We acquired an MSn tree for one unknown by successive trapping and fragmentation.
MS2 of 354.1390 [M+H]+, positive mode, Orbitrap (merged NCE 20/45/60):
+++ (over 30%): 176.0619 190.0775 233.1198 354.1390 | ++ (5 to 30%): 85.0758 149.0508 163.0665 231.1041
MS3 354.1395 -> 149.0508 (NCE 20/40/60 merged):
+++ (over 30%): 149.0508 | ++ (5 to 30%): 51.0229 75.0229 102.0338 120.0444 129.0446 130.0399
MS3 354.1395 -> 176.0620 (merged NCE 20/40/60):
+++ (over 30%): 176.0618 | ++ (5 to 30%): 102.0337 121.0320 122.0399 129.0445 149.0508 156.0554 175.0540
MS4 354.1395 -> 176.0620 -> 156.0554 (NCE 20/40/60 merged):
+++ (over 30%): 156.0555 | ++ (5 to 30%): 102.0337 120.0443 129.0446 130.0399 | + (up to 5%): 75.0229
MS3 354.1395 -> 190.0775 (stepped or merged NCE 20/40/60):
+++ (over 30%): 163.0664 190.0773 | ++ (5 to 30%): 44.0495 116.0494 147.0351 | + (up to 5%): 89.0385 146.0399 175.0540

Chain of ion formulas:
C15H21FN5O2S+ -(C7H15N3O2S)-> C8H6FN2+
C15H21FN5O2S+ -(C6H14N2O2S)-> C9H7FN3+ -(FH)-> C9H6N3+
C15H21FN5O2S+ -(C5H12N2O2S)-> C10H9FN3+
Formula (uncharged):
C15H20FN5O2S
SMILES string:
CC(C)NS(=O)(=O)N1CCN(c2ncnc3c(F)cccc23)CC1
